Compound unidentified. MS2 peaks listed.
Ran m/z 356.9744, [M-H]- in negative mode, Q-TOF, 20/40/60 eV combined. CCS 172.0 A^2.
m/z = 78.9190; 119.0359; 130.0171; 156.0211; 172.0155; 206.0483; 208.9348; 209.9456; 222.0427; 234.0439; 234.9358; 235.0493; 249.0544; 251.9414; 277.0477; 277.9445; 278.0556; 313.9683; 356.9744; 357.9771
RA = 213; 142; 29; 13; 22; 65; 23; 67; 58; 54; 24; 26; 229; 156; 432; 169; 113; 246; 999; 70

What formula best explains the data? C13H7BrN6O2
Enter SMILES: O=c1[nH]c2cc(Br)cc(-c3nc(-c4cnccn4)no3)c2[nH]1
Which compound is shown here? 6-bromo-4-[3-(pyrazin-2-yl)-1,2,4-oxadiazol-5-yl]-2,3-dihydro-1H-1,3-benzodiazol-2-one
